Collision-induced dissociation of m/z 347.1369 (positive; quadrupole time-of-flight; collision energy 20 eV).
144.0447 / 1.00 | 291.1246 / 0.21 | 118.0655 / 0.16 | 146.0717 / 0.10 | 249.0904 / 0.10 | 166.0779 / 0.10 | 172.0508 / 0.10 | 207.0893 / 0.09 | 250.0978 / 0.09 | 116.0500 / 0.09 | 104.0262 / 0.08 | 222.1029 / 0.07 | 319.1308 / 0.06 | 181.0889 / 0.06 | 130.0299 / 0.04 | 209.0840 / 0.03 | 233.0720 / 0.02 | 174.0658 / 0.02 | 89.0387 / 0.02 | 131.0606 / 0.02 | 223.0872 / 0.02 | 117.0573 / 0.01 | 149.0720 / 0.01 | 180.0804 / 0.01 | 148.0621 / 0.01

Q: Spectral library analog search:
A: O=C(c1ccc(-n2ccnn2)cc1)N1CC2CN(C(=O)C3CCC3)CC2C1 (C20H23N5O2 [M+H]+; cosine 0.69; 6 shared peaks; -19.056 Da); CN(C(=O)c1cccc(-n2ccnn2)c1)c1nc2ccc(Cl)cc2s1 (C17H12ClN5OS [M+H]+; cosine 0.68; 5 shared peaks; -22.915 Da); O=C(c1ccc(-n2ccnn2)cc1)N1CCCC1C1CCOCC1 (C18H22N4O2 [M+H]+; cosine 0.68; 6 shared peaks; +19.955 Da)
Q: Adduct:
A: [M+H]+
Q: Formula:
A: C17H14N8O
Q: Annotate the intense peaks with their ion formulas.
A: 172.0508 C9H6N3O+; 146.0717 C8H8N3+; 118.0655 C8H8N+
Q: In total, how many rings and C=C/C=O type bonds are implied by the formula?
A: 15
Q: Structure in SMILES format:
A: Cc1cc(NC(=O)c2ccc(-n3ccnn3)cc2)ccc1-n1cnnn1
